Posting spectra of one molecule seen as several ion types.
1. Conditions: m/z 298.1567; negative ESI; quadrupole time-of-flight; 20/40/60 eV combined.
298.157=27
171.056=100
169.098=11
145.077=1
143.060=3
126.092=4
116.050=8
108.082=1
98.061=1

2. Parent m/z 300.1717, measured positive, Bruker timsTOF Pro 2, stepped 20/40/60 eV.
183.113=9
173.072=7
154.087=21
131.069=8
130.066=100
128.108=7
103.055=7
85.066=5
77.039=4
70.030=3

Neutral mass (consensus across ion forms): 299.1640 from 298.1567 as [M-H]-, 299.1644 from 300.1717 as [M+H]+
FORMULA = C17H21N3O2
FRAGMENTS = from the [M+H]+ precursor, 183.113 C9H15N2O2+; 173.072 C10H9N2O+; 154.087 C8H12NO2+; 130.066 C9H8N+; 128.108 C7H14NO+
SMILES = O=C(NCc1cc2ccccc2[nH]1)N1CCOC2(CCC2)C1
